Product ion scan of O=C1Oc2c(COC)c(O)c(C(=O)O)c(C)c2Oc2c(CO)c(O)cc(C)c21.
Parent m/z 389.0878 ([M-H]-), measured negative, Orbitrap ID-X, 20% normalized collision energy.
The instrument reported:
241.0498:3 251.0701:4 259.0598:2 283.0960:4[C17H15O4-] 295.0592:19[C17H11O5-] 313.0697:100[C17H13O6-] 327.0851:11[C18H15O6-] 339.0485:7[C18H11O7-] 357.0588:65[C18H13O8-] 371.0747:32[C19H15O8-] 389.0852:9[C19H17O9-]
